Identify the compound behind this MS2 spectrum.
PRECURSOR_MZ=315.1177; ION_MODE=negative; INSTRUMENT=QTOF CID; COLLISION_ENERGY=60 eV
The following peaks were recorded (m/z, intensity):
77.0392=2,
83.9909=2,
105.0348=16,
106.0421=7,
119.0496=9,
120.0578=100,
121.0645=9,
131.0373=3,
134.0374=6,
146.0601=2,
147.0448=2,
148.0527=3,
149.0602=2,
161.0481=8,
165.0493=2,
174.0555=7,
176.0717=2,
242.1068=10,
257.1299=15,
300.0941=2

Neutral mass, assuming [M-H]-: 315.1177 + 1.0073 = 316.1250 Da.
Of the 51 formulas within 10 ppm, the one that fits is C17H20N2O2S (+1.4 ppm, RDBE 9).
How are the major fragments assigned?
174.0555 C10H8NO2-, loss of C7H11NS
161.0481 C9H7NO2-, loss of C8H12NS
120.0578 C8H8O-, loss of C9H11N2OS
119.0496 C8H7O-, loss of C9H12N2OS
105.0348 C7H5O-, loss of C10H14N2OS
The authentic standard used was 2-ethyl-4-[4-(1,3-thiazol-2-yl)piperidine-1-carbonyl]phenol, C17H20N2O2S, SMILES C1CC(c2nccs2)CCN1C(=O)c1ccc(O)c(CC)c1.
